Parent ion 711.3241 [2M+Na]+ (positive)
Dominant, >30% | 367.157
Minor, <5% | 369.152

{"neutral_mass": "344.1671", "formula": "C18H24N4OS", "fragments": "367.157 C18H24N4NaOS+", "rdbe": "9", "instrument": "Bruker timsTOF Pro 2", "collision_energy": "40 eV", "ccs": "267.5"}
